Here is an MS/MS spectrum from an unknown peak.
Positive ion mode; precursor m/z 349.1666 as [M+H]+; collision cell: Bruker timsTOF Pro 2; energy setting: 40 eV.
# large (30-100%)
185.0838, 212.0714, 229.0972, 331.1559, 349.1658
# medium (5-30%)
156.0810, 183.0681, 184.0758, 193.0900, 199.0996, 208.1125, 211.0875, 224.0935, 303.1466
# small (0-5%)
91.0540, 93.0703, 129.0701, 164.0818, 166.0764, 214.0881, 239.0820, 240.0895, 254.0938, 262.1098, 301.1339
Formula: C20H20N4O2
Groups: amide; benzene ring; pyridine; pyrazole
Smiles: Cc1ccc(C(=O)Nc2[nH]nc(C3CC3)c2C)cc1Oc1ccncc1
